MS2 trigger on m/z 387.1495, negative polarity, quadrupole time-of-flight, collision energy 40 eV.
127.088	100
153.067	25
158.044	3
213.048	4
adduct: [M+HCOO]-
neutral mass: 342.1503
candidate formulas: C15H20F2N4O3 (+2.8 ppm), C15H20F6N2 (-5.2 ppm), C9H23ClN8O4 (-5.2 ppm); 51 CHNOPSFCl formulas within 10 ppm
formula: C15H20F2N4O3
precursor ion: C16H21F2N4O5-
smiles: CC1CCNC(=O)C1NC(=O)NCc1ccnc(OCC(F)F)c1
name: 1-{[2-(2,2-difluoroethoxy)pyridin-4-yl]methyl}-3-(4-methyl-2-oxopiperidin-3-yl)urea
